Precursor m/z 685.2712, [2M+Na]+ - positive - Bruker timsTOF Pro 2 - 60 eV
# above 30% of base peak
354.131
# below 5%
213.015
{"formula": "C18H21NO5", "smiles": "CCCN(C(=O)c1cc2ccccc2c(=O)o1)C(C)C(=O)OCC"}
